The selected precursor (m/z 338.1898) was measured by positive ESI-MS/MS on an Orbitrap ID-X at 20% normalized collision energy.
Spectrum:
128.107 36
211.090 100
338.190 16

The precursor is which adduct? [M+H]+. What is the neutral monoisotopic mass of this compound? 337.1824. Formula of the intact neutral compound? C17H27N3O2S. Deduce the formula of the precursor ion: C17H28N3O2S+. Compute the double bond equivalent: 6. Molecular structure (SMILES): CC(C)(C)c1nc(CCNC(=O)N2CCC3(CCO3)CC2)cs1.
